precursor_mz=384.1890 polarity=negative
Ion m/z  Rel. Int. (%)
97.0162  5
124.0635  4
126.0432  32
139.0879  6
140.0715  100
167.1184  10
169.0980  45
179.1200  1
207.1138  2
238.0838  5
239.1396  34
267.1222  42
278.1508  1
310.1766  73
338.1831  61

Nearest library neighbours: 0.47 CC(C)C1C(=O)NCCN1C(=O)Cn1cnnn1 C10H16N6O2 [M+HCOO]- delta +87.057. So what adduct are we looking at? [M+HCOO]-. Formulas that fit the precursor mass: C15H25N5O4 (+0.4 ppm), C15H26ClN7 (-8.9 ppm), C12H29N5O4S (-9.5 ppm); 26 CHNOPSFCl formulas within 10 ppm. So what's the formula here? C15H25N5O4. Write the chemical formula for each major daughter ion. 338.1831 C15H24N5O4-, 238.0838 C10H12N3O4-, 169.0980 C8H13N2O2-, 140.0715 C7H10NO2-, 139.0879 C7H11N2O-. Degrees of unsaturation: 6. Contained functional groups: amide; methoxy. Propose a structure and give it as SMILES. CCNC(=O)C(NC(=O)c1cn(C2COCC2OC)nn1)C(C)C. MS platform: Bruker timsTOF Pro 2. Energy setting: stepped 20/40/60 eV. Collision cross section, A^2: 191.4.
